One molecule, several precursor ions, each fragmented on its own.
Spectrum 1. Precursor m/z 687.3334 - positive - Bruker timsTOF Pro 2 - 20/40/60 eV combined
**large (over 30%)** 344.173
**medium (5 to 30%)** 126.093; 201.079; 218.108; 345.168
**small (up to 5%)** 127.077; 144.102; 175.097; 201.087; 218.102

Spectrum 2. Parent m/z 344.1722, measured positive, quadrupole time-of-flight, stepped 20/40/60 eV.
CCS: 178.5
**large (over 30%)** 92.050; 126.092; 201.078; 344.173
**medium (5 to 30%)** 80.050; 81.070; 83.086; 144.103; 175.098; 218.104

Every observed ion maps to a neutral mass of 343.1631 from 687.3334 as [2M+H]+; 343.1649 from 344.1722 as [M+H]+.
{"formula": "C17H21N5O3", "fragments": "from the [2M+H]+ precursor, 344.173 C17H22N5O3+, 175.097 C9H11N4+, 144.102 C7H14NO2+, 126.093 C7H12NO+", "smiles": "n1(Cc2cccnc2)cc(NC(=O)NC2CCC(C(=O)O)CC2)cn1"}
